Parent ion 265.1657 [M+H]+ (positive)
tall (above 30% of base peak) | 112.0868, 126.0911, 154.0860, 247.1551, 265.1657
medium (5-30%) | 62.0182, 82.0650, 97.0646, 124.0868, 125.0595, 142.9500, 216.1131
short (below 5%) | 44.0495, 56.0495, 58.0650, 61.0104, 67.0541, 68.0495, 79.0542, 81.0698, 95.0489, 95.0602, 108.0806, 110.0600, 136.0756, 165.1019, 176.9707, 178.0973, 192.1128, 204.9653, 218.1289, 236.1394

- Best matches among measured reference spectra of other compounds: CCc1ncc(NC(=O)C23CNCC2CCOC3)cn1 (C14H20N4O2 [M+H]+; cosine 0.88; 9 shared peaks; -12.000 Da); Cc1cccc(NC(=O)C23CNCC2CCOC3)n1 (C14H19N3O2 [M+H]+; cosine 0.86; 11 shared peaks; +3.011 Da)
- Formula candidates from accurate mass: C13H20N4O2 (-0.8 ppm), C13H28OS2 (+1.0 ppm), C8H21ClN8 (+2.5 ppm), C12H24O6 (+4.3 ppm)
- Write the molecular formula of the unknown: C13H20N4O2
- Write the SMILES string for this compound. Cn1ncc(NC(=O)C23CNCC2CCOC3)c1C
- Which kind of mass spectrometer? Orbitrap ID-X
- Which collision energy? NCE 30%
